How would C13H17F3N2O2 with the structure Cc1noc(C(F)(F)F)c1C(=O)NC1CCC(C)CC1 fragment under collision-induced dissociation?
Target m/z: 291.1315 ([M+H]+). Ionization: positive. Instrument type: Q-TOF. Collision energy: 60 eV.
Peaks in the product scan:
strong (>30%): 82.029 [C4H4NO+] 128.015
medium (5-30%): 134.021 [C5H3F3N+]
weak (<5%): 68.994 [CF3+] 107.026 120.990 [C4F3O+] 150.017 [C5H3F3NO+] 175.032 [C6H5F2N2O2+]
Collision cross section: 160.9
